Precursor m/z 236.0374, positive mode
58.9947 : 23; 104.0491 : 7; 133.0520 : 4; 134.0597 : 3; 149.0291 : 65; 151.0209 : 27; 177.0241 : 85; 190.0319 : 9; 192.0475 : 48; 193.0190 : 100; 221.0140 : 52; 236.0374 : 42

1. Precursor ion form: [M+H]+
2. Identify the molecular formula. C11H9NO3S
3. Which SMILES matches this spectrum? COc1ccc(-c2ncc(C(=O)O)s2)cc1
4. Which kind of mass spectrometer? Orbitrap ID-X
5. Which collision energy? NCE 45
